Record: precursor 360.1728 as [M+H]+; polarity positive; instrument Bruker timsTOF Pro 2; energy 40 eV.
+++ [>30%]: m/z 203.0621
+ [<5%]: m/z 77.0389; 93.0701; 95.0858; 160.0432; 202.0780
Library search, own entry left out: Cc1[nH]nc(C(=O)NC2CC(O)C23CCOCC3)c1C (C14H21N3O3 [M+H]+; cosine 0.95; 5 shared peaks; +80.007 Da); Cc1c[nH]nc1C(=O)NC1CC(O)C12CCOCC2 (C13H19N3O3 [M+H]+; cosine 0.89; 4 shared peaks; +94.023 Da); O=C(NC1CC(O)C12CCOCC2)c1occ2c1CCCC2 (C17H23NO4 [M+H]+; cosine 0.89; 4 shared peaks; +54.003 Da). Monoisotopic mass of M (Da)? 359.1645. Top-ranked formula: C19H22FN3O3. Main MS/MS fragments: 203.0621 C11H8FN2O+. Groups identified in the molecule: amide, alcohol, benzene ring, pyrazole, aryl fluoride. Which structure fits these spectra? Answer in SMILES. Cc1cc(C(=O)NC2CC(O)C23CCOCC3)nn1-c1cccc(F)c1. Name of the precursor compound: 1-(3-fluorophenyl)-N-[(1R,3R)-3-hydroxy-7-oxaspiro[3.5]nonan-1-yl]-5-methyl-1H-pyrazole-3-carboxamide.
